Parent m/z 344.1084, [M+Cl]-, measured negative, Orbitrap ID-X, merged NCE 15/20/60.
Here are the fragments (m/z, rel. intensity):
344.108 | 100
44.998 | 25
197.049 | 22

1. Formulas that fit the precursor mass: C10H24N5O2PS (+0.5 ppm), C14H25F2NS2 (-2.1 ppm), C16H23NO3S (-2.8 ppm); 12 CHNOPSFCl formulas within 5 ppm
2. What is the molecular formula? C16H23NO3S
3. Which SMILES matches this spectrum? C1CCC(SCC(=O)NCC2(O)CCCc3occc32)C1
4. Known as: 2-(cyclopentylsulfanyl)-N-[(4-hydroxy-4,5,6,7-tetrahydro-1-benzofuran-4-yl)methyl]acetamide
